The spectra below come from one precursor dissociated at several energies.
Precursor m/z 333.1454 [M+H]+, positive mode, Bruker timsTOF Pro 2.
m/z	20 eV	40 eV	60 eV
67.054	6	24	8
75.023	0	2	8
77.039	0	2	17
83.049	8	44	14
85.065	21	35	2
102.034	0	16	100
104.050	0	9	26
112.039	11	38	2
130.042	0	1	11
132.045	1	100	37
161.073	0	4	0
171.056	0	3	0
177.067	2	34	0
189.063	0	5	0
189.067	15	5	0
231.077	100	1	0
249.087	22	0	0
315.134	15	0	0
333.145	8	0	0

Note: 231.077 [C12H11N2O3+] is the top peak at low CE, replaced by 102.034 [C7H4N+] once the energy is high.
1. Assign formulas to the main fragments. 315.134 C17H19N2O4+, 249.087 C12H13N2O4+, 231.077 C12H11N2O3+, 189.067 C10H9N2O2+, 177.067 C9H9N2O2+, 132.045 C8H6NO+, 112.039 C5H6NO2+, 104.050 C7H6N+
2. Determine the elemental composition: C17H20N2O5
3. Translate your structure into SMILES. N#Cc1ccc(OCC(=O)N(CCC(=O)O)C2CCOCC2)cc1
